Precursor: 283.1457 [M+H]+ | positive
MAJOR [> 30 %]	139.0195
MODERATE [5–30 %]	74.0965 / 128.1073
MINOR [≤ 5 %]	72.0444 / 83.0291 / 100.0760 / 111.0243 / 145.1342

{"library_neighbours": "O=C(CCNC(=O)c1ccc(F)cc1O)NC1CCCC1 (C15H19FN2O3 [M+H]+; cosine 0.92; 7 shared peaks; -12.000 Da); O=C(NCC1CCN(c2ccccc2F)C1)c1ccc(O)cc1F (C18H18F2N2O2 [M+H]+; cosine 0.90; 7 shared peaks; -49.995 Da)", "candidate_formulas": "C14H19FN2O3 (+1.6 ppm), C9H20ClFN6O (+4.6 ppm), C13H24ClFO3 (-4.9 ppm), C14H22ClF3 (+7.8 ppm); 23 CHNOPSFCl formulas within 10 ppm", "formula": "C14H19FN2O3", "fragments": "139.0195 C7H4FO2+; 128.1073 C7H14NO+; 111.0243 C6H4FO+; 100.0760 C5H10NO+; 83.0291 C5H4F+; 74.0965 C4H12N+", "groups": "amide; phenol; benzene ring; aryl fluoride", "name": "N,N-diethyl-3-[(4-fluoro-2-hydroxyphenyl)formamido]propanamide", "smiles": "CCN(CC)C(=O)CCNC(=O)c1ccc(F)cc1O", "instrument": "Bruker timsTOF Pro 2", "collision_energy": "40 eV", "ccs": "165.2"}
